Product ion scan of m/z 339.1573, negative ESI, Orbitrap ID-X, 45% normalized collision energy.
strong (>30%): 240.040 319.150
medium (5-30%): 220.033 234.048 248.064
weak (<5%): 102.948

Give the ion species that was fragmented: [M-H]-. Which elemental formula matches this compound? C19H23F3O2. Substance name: (E/Z)-E64FC26. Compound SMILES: C(C=C1C=C(C(F)(F)F)c2cc(O)c(O)cc21)CCCCCCC.
